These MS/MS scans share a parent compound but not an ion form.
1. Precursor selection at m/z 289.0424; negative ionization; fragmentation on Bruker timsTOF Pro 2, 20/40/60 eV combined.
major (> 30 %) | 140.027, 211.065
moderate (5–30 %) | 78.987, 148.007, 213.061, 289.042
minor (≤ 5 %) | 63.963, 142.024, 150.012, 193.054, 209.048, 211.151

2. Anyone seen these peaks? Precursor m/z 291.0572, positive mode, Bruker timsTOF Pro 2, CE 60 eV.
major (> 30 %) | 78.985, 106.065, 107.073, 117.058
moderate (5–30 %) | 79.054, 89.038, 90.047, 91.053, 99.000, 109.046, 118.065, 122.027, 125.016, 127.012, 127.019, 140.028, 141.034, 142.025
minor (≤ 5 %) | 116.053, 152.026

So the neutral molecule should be 290.0497 from 289.0424 as [M-H]-; 290.0499 from 291.0572 as [M+H]+.
Composition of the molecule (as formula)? C11H15ClN2O3S
List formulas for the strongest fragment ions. from the [M-H]- precursor, 211.065 C10H12ClN2O-; 193.054 C10H10ClN2-; 148.007 C4H6NO3S-; 140.027 C7H7ClN-; 78.987 CH3O2S-
Q: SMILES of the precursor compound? Cc1cc(Cl)ccc1NC(=O)CN(C)S(C)(=O)=O
